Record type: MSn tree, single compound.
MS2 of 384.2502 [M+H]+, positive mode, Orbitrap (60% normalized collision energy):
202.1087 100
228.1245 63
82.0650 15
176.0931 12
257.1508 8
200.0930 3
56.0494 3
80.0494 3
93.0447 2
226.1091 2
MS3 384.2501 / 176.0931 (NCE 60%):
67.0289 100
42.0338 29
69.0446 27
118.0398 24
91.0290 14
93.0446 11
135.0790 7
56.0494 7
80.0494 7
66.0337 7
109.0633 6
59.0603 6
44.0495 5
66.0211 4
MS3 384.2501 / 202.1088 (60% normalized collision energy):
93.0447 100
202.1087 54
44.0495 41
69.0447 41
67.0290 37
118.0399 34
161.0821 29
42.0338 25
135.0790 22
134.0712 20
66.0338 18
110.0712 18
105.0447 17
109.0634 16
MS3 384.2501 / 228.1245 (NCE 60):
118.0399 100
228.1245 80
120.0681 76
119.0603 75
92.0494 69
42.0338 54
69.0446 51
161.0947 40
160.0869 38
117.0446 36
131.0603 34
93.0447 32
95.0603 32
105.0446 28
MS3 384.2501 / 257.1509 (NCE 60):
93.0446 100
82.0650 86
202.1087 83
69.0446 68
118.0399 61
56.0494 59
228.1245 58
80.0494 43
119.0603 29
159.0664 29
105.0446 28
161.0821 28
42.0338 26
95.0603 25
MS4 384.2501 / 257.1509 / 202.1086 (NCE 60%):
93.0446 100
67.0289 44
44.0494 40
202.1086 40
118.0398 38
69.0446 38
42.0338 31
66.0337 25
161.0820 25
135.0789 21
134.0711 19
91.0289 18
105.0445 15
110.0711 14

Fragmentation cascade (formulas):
C20H30N7O+, minus C12H20N2O gives C8H10N5+
C20H30N7O+, minus C10H18N2O gives C10H12N5+
C20H30N7O+, minus C8H16N2O gives C12H14N5+
C20H30N7O+, minus C7H13NO gives C13H17N6+, minus C3H5N gives C10H12N5+
{"formula": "C20H29N7O", "name": "2-{4-[2-methyl-6-(1H-pyrazol-1-yl)pyrimidin-4-yl]piperazin-1-yl}-1-(4-methylpiperidin-1-yl)ethan-1-one", "smiles": "Cc1nc(N2CCN(CC(=O)N3CCC(C)CC3)CC2)cc(-n2cccn2)n1"}
